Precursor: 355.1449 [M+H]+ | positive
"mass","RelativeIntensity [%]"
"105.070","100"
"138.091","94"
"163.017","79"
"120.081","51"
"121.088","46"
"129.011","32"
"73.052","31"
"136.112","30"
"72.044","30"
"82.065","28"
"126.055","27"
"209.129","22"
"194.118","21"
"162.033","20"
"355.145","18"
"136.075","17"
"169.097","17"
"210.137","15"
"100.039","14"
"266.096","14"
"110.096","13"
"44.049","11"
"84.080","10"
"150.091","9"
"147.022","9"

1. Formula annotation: C15H22N4O4S
2. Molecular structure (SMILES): CN1CC2(CC3CCC(C2)N3S(=O)(=O)c2cn(C)cn2)OCC1=O
3. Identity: 4'-methyl-8-[(1-methyl-1H-imidazol-4-yl)sulfonyl]-8-azaspiro[bicyclo[3.2.1]octane-3,2'-morpholin]-5'-one
4. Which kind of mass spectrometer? Orbitrap ID-X
5. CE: NCE 45%
